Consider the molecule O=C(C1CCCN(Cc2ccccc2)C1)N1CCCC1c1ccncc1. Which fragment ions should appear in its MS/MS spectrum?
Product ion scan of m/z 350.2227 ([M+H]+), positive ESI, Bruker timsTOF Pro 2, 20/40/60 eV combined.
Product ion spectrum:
strong (>30%): 350.2234 [C22H28N3O+] 91.0547 [C7H7+]
medium (5-30%): 174.1283 [C12H16N+] 202.1232 [C13H16NO+]
weak (<5%): 134.0965 [C9H12N+] 130.0665 [C9H8N+] 132.0812 [C9H10N+]
CCS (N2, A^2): 186.8
